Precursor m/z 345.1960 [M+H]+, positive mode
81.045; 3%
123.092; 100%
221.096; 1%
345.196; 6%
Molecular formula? C15H28N4O3S
Q: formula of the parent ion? C15H29N4O3S+
What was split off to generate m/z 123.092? C8H18N2O3S
Elucidated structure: CCCn1cc(CN2CCCN(S(=O)(=O)CCOC)CC2)cn1
Which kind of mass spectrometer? Bruker timsTOF Pro 2
Which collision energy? 20 eV
CCS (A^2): 180.9
